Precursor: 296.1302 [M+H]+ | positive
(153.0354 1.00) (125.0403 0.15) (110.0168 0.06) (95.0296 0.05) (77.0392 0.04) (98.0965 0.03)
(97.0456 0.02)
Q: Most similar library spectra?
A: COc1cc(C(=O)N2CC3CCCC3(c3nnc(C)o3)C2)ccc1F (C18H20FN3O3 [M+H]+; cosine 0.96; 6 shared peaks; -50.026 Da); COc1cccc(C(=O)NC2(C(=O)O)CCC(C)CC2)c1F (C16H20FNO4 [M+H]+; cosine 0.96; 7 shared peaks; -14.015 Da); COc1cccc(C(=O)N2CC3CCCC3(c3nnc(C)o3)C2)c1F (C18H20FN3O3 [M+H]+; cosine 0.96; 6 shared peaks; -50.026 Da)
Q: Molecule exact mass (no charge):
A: 295.1220
Q: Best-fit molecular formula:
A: C15H18FNO4
Q: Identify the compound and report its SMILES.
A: N(C(=O)c1cccc(OC)c1F)C1(C(=O)O)CCCCC1
Q: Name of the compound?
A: 1-(2-fluoro-3-methoxybenzamido)cyclohexane-1-carboxylic acid
Q: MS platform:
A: Bruker timsTOF Pro 2
Q: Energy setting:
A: 40 eV
Q: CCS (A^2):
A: 164.0
